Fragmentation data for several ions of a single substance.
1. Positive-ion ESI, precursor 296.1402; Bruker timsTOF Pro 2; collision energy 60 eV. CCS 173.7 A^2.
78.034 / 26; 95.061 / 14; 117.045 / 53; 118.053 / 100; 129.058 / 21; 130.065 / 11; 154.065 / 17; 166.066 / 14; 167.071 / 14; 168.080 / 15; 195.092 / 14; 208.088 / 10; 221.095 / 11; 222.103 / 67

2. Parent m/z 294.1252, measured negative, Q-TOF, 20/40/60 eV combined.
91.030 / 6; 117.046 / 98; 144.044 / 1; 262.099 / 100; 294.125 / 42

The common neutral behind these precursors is 295.1329 from 296.1402 as [M+H]+, 295.1325 from 294.1252 as [M-H]-.
{"formula": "C17H17N3O2", "fragments": "from the [M+H]+ precursor, 222.103 C14H12N3+, 130.065 C9H8N+, 129.058 C9H7N+, 118.053 C7H6N2+, 117.045 C7H5N2+", "smiles": "c1ccc(CCOC)c(NC(=O)c2ccc3nccn3c2)c1"}
